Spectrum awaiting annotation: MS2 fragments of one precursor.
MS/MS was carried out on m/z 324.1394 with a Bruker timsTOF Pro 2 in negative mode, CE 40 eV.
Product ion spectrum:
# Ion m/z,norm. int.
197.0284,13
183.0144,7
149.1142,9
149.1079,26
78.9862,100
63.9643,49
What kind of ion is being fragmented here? [M-H]-. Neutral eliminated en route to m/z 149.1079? C6H9NO3S. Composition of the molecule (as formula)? C15H23N3O3S. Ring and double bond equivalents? 6. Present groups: amide; sulfone; pyridine. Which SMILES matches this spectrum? CCN(CC)c1ccc(C(=O)NC2(C)CCS(=O)(=O)C2)cn1.
